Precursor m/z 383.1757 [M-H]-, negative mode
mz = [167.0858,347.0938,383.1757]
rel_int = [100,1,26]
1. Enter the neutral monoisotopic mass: 384.1838
2. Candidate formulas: C18H21FN8O (+1.9 ppm), C25H24N2O2 (-2.1 ppm), C18H29F4O2P (-3.0 ppm), C15H33N2O5PS (-4.7 ppm); 42 CHNOPSFCl formulas within 5 ppm
3. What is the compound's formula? C25H24N2O2
4. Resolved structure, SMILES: c1cc(-c2ccccc2)ccc1CC(=O)Nc1ccc2c(c1)CCCN2C(C)=O
5. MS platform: Orbitrap ID-X
6. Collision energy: 20% (normalized)
